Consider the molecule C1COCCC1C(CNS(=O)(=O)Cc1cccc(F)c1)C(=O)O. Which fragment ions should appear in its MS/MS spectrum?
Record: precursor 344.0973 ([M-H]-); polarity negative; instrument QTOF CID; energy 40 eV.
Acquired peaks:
[78.9729, 58]|[95.0302, 3]|[143.0711, 6]|[172.0977, 35]|[188.0184, 100]
